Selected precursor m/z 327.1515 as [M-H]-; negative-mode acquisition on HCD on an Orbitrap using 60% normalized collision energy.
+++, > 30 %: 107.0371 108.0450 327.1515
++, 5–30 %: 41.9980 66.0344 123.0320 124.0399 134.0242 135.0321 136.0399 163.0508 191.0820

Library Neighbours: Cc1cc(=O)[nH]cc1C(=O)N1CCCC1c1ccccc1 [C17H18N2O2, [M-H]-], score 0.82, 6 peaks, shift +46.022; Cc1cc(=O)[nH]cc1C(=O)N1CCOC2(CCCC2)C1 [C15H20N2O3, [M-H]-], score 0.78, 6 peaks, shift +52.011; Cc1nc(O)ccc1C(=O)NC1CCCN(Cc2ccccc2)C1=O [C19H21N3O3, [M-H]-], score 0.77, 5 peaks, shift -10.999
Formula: C19H21FN2O2
Precursor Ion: C19H20FN2O2-
Fragments: 136.0399 C7H6NO2-; 135.0321 C7H5NO2-; 134.0242 C7H4NO2-; 124.0399 C6H6NO2-; 123.0320 C6H5NO2-; 108.0450 C6H6NO-; 107.0371 C6H5NO-; 41.9980 CNO-
Diagnostic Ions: 41.9980 = cyanate
Groups: amide, benzene ring, pyridine, aryl fluoride
Smiles: Cc1cc(=O)[nH]cc1C(=O)N1CCCC(c2ccc(F)cc2)CC1
